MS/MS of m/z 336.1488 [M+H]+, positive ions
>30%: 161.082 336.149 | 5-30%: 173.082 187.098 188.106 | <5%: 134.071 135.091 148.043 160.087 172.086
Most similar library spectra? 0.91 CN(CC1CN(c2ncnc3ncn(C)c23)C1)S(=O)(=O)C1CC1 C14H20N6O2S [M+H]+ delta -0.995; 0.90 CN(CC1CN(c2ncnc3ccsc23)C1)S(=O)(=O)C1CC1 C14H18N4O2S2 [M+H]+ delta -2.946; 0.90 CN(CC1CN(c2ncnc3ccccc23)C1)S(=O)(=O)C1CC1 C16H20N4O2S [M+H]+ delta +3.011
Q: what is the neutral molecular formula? C15H21N5O2S
Equivalents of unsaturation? 8
Canonical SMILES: Cc1cc2ncnc(N3CC(CN(C)S(=O)(=O)C4CC4)C3)c2[nH]1
Instrument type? Orbitrap ID-X
CE: merged NCE 20/45/60
